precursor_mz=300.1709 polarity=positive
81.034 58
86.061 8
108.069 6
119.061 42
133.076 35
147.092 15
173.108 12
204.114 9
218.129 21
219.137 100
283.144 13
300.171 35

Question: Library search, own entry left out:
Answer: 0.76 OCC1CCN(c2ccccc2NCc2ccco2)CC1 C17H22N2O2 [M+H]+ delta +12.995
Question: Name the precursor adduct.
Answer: [M+H]+
Question: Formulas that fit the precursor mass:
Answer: C17H21N3O2 (+0.8 ppm), C14H25ClF3N (+2.9 ppm), C10H26FN5S2 (+7.5 ppm); 23 CHNOPSFCl formulas within 10 ppm
Question: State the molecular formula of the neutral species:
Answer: C17H21N3O2
Question: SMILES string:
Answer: NC(=O)C1CCN(c2ccccc2NCc2ccco2)CC1
Question: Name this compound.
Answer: 1-(2-{[(furan-2-yl)methyl]amino}phenyl)piperidine-4-carboxamide
Question: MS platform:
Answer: Bruker timsTOF Pro 2
Question: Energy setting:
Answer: stepped 20/40/60 eV
Question: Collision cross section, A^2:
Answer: 166.1
